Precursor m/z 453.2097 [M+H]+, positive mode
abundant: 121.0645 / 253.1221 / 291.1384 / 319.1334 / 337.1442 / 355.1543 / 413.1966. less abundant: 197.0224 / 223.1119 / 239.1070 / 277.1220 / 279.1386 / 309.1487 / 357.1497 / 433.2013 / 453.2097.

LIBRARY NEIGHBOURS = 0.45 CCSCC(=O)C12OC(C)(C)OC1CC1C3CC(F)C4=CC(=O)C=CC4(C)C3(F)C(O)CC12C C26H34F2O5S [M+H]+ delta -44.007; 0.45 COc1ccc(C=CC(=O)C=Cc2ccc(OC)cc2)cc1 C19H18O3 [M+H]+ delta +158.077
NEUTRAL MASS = 452.2010
FORMULA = C24H30F2O6
FRAGMENTS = 413.1966 C24H29O6+; 355.1543 C21H23O5+; 337.1442 C18H22FO5+; 253.1221 C17H17O2+; 121.0645 C8H9O+
CLASS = Steroids and steroid derivatives / Hydroxysteroids
NAME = Fluocinolone acetonide
SMILES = CC1(C)OC2CC3C4CC(F)C5=CC(=O)C=CC5(C)C4(F)C(O)CC3(C)C2(C(=O)CO)O1
INSTRUMENT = Orbitrap ID-X
COLLISION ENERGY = NCE 15
